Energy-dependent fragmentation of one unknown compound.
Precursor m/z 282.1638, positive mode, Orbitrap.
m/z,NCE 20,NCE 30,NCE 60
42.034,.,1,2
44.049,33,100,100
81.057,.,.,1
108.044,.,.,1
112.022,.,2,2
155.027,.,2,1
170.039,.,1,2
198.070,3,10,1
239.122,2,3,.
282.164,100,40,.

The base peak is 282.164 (C14H24N3OS+) when the collision energy is low and 44.049 (C2H6N+) when it is high.
Question: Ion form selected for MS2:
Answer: [M+H]+
Question: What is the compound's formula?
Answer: C14H23N3OS
Question: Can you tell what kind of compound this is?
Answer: Organooxygen compounds / Ethers
Question: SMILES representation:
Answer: CCCCCCOc1nsnc1C1=CCCN(C)C1
Question: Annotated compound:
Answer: Xanomeline
